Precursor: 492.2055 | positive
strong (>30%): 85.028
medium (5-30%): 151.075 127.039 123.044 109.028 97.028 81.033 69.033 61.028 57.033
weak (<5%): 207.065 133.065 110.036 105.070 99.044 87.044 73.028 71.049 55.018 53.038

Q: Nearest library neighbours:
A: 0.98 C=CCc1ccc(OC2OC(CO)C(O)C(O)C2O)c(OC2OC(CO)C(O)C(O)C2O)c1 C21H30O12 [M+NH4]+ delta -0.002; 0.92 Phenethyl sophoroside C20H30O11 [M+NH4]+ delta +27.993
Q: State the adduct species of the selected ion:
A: [M+NH4]+
Q: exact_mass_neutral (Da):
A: 474.1737
Q: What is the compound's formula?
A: C21H30O12
Q: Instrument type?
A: Orbitrap ID-X
Q: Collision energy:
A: NCE 60
